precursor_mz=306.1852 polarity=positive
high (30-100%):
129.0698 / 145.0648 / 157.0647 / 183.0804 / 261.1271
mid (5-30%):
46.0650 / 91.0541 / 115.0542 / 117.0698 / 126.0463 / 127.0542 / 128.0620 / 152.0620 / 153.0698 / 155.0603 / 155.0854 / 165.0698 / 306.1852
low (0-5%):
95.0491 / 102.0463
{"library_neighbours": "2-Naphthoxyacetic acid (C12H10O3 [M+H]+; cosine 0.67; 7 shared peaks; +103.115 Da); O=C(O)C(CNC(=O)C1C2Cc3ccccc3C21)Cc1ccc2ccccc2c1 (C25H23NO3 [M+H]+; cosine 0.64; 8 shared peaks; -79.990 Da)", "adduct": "[M+H]+", "formula": "C21H23NO", "rdbe": "11", "smiles": "N(C)(C)C(CCOc1cccc2ccccc12)c1ccccc1", "name": "Dapoxetine", "instrument": "Orbitrap ID-X, MSn scans merged into one pseudo-MS2", "collision_energy": "NCE 15/20/40/60 merged"}
